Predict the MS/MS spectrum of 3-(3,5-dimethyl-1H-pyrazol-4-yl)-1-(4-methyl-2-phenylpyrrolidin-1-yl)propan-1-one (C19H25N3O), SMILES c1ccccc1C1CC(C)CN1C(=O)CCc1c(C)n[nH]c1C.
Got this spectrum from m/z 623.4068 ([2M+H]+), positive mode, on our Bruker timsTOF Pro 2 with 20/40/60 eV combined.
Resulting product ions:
109.077 9 C6H9N2+
145.102 7 C11H13+
151.087 7 C8H11N2O+
162.129 10 C11H16N+
312.207 100 C19H26N3O+
Collision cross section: 247.8
